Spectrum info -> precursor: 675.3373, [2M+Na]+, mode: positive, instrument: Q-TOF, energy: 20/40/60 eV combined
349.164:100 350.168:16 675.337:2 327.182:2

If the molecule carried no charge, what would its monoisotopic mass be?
326.1743
What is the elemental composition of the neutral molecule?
C18H22N4O2
Main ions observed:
349.164 C18H22N4NaO2+
